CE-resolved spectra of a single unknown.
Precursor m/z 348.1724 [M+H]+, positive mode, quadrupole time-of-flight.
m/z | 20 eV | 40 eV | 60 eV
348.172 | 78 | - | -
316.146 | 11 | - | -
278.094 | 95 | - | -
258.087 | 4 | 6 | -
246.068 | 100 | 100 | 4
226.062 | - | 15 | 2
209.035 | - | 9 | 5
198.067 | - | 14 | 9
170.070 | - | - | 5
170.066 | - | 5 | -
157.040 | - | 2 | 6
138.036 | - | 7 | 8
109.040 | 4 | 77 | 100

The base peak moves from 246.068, C12H9FN3O2+, at the lowest energy to 109.040, C5H5N2O+, at the highest.
Deduce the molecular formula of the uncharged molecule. C18H22FN3O3. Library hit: methyl 2-fluoro-3-[5-methyl-1-(pentan-3-yl)-1H-pyrazole-4-amido]benzoate. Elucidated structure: CCC(CC)n1ncc(C(=O)Nc2cccc(C(=O)OC)c2F)c1C.
